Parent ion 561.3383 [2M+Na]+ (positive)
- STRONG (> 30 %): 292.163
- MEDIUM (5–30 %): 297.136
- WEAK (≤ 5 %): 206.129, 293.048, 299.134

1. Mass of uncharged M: 269.1739
2. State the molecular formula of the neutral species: C13H23N3O3
3. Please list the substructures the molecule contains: urea, carbamate, piperidine
4. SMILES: CC(C)OC(=O)N1CCC(NC(=O)NC2CC2)CC1
5. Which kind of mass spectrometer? Bruker timsTOF Pro 2
6. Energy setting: 20/40/60 eV combined
7. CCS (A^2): 234.1
